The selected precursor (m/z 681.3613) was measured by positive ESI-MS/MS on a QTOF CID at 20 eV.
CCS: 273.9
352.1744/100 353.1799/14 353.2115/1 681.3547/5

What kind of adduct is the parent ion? [2M+Na]+
What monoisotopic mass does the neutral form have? 329.1852
Assigned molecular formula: C17H23N5O2
Assign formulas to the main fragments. 352.1744 C17H23N5NaO2+
